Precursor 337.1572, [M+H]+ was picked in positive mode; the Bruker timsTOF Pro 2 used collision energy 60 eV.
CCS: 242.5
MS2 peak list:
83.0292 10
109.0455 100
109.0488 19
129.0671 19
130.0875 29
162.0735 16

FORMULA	C17H21FN2O4
SMILES	CN(CC(=O)N1CCCC(C(=O)O)C1)C(=O)Cc1cccc(F)c1
